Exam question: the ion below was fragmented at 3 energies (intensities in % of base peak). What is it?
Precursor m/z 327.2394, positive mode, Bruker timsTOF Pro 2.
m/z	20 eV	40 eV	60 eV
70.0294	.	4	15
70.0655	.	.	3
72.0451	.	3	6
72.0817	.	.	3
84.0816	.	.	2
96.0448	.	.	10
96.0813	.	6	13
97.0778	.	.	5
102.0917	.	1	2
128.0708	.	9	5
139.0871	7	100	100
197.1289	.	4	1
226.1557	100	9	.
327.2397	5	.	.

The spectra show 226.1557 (C11H20N3O2+) as the strongest signal at low energy, with 139.0871 (C7H11N2O+) taking its place at high energy.
adduct: [M+H]+
fragments: 226.1557 C11H20N3O2+, 139.0871 C7H11N2O+, 96.0813 C6H10N+, 70.0294 C3H4NO+
formula: C16H30N4O3
smiles: C(C)CNC(=O)CN1CCC(NC(=O)N2CCOCC2C)CC1
